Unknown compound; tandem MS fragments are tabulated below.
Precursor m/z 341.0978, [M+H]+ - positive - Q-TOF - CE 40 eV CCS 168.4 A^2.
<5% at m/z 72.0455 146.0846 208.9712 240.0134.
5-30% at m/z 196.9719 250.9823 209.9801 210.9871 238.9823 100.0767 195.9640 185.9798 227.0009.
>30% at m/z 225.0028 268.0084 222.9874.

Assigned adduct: [M+H]+. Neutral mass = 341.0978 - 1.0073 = 340.0905 Da.
Elemental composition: C14H21BrN4O, +1.9 ppm, RDBE 6.
Going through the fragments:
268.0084 C10H11BrN3O+, loss of diethylamine (C4H11N)
250.9823 C10H8BrN2O+, loss of C4H14N2
238.9823 C9H8BrN2O+, loss of C5H14N2
225.0028 C9H10BrN2+, loss of C5H12N2O
222.9874 C9H8BrN2+, loss of C5H14N2O
210.9871 C8H8BrN2+, loss of C6H14N2O
209.9801 C8H7BrN2+, loss of C6H15N2O
196.9719 C7H6BrN2+, loss of C7H16N2O
100.0767 C5H10NO+, loss of C9H12BrN3
Fragment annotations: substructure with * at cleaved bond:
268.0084 *C(=O)N1CCCC(c2ncc(Br)cn2)C1
225.0028 *CCCC(C*)c1ncc(Br)cn1
222.9874 *CCCC(C*)c1ncc(Br)cn1
100.0767 *C(=O)N(CC)CC
Annotation: CCN(CC)C(=O)N1CCCC(c2ncc(Br)cn2)C1, C14H21BrN4O
